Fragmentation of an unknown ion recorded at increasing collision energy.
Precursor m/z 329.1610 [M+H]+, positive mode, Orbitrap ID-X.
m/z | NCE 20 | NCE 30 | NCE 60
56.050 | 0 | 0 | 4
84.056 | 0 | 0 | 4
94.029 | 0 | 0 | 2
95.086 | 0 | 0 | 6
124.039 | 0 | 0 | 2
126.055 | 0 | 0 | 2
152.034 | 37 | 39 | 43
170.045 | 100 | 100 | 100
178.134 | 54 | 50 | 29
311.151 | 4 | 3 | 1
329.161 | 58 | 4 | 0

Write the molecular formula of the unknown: C17H20N4O3
Annotated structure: COc1cc[nH]c(=O)c1C(=O)Nc1cc(C2CC3CCC2C3)[nH]n1
